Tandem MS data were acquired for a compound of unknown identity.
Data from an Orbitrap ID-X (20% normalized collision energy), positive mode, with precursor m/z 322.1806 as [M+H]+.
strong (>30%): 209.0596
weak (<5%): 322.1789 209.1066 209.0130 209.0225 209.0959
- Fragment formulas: 209.0596 C14H9O2+
- Which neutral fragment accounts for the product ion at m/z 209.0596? C7H15N
- Identify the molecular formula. C21H23NO2
- Structure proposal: C1(=O)c2ccccc2C(O)(c2ccccc2)N1C1CCC(C)CC1
